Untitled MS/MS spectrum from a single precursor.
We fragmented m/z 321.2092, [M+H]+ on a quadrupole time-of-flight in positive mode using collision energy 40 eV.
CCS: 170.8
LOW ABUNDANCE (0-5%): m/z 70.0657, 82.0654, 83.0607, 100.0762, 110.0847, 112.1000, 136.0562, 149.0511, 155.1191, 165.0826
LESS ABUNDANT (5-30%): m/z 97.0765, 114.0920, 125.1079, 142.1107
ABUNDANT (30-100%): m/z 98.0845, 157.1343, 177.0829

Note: [M+H]+ assumed; M = 321.2092 - 1.0073 = 320.2019 Da.
Of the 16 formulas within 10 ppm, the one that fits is C17H25FN4O (+2.1 ppm, RDBE 7).
Going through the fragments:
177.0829 C10H10FN2+, loss of C7H16N2O
157.1343 C8H17N2O+, loss of C9H9FN2
142.1107 C7H14N2O+, loss of C10H12FN2
114.0920 C6H12NO+, loss of C11H14FN3
98.0845 C5H10N2+, loss of C12H16FN2O
Cleavage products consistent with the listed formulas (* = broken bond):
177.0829 *Cc1nc2cc(F)ccc2n1CC
157.1343 *CN1CCN(CCOC)CC1
142.1107 *N1CCN(CCOC)CC1
Hence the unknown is CCn1c(CN2CCN(CCOC)CC2)nc2cc(F)ccc21, corresponding to C17H25FN4O.
